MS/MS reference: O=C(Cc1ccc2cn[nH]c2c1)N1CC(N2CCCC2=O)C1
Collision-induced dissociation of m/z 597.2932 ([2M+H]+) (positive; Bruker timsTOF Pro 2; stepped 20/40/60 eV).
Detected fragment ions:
INTENSE, above 30% of base peak	299.151
MODERATE, 5-30%	124.076 141.103 142.087
FAINT, below 5%	98.060 131.061 159.055 214.098
CCS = 234.4
